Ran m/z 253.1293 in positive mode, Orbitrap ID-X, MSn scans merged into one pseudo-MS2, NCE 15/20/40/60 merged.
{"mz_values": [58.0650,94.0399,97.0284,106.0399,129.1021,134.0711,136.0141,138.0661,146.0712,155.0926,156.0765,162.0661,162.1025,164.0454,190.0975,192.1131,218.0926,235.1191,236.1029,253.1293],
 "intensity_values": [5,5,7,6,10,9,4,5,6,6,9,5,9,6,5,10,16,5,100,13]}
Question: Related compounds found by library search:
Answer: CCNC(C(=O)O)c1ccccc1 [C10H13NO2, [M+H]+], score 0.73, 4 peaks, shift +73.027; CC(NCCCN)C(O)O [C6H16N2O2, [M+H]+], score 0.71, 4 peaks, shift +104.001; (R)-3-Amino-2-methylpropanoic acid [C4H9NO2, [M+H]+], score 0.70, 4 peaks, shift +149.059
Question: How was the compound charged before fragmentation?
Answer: [M+H]+
Question: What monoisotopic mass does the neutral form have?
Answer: 252.1222
Question: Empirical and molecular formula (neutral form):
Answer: C11H16N4O3
Question: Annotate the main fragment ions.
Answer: 236.1029 C11H14N3O3+; 218.0926 C11H12N3O2+; 192.1131 C10H14N3O+; 162.1025 C9H12N3+; 134.0711 C7H8N3+
Question: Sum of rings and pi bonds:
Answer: 6
Question: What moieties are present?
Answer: amide; pyrazole
Question: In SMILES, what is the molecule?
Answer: NC(=O)c1nn(CC)cc1NC(=O)C1CCOC1
